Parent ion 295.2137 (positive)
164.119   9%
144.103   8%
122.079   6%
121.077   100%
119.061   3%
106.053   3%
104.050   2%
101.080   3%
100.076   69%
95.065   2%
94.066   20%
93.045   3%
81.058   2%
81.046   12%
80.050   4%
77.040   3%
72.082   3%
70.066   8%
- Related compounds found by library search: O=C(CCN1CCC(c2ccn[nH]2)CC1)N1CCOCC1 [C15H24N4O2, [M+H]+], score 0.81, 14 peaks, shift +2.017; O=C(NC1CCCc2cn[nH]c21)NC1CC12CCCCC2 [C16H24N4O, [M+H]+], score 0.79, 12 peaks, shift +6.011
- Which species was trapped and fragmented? [M+H]+
- Provide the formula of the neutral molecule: C15H26N4O2
- What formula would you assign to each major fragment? 121.077 C7H9N2+; 100.076 C5H10NO+; 94.066 C6H8N+
- Which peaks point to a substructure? 100.076 = methylene-morpholinium
- Compound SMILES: OC(CN1CCOCC1)CN1CCC(c2ccn[nH]2)CC1
- Putative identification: 1-(morpholin-4-yl)-3-[4-(1H-pyrazol-5-yl)piperidin-1-yl]propan-2-ol
- MS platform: Bruker timsTOF Pro 2
- Which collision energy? 60 eV
- Collision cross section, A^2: 169.9
